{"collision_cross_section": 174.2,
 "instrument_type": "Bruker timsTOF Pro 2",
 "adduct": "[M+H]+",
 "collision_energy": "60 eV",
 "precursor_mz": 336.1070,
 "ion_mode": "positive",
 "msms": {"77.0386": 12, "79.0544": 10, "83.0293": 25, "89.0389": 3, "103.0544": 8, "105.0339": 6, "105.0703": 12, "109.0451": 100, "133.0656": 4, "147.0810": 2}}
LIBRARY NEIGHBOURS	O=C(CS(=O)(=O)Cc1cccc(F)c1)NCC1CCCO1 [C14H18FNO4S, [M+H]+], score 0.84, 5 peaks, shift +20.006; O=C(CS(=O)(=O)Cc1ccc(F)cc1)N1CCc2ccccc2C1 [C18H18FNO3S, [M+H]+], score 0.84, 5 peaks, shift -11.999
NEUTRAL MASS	335.0991
CANDIDATE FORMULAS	C11H24Cl2FN3OS (-1.2 ppm), C17H18FNO3S (+1.7 ppm), C17H21NO2S2 (-4.9 ppm), C14H16F3NO5 (+5.0 ppm), C8H23FN5O2PS2 (-5.2 ppm); 74 CHNOPSFCl formulas within 10 ppm
FORMULA	C17H18FNO3S
PRECURSOR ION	C17H19FNO3S+
DIAGNOSTIC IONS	109.0451 = fluorobenzyl; 77.0386 = phenyl
SMILES	c1cc2c(cc1S(=O)(=O)N(C)Cc1cccc(F)c1)CCCO2
NAME	N-[(3-fluorophenyl)methyl]-N-methyl-3,4-dihydro-2H-1-benzopyran-6-sulfonamide
